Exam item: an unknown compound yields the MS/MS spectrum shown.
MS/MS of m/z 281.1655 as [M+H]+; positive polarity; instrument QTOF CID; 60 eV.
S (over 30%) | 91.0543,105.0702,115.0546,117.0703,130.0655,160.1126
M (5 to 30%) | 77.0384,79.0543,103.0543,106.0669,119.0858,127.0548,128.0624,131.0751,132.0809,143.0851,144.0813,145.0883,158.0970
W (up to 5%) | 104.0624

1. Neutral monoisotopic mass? 280.1576
2. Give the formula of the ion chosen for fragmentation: C18H21N2O+
3. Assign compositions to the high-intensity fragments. 160.1126 C11H14N+, 117.0703 C9H9+, 115.0546 C9H7+, 105.0702 C8H9+, 91.0543 C7H7+
4. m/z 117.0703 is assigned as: C9H9+
5. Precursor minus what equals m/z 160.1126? C7H7NO
6. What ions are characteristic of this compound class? 91.0543 = benzyl/tropylium
7. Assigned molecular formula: C18H20N2O
8. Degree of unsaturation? 10
9. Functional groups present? amide, tertiary amine, benzene ring
10. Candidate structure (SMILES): CC(C(=O)Nc1ccccc1)N1CCc2ccccc2C1
